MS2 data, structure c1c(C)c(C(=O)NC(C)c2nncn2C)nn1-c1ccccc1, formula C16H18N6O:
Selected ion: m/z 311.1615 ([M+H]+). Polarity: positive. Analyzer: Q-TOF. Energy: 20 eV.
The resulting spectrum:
84.0561 10 C3H6N3+
110.0716 21 C5H8N3+
185.0713 100 C11H9N2O+
228.1132 25 C13H14N3O+
311.1620 56 C16H19N6O+
